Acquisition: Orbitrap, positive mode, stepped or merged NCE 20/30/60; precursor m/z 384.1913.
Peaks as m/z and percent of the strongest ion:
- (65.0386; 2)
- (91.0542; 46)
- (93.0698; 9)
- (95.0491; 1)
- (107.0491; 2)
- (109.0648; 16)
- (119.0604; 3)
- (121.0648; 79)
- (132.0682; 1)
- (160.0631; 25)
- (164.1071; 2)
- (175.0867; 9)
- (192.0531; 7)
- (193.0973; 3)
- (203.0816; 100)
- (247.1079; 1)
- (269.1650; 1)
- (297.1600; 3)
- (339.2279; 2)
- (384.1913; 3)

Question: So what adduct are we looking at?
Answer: [M+H]+
Question: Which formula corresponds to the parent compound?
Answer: C21H25N3O4
Question: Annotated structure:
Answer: COc1ccccc1CN(CCO)C(=O)c1ccc2c(c1)NC(=O)C(C)N2C
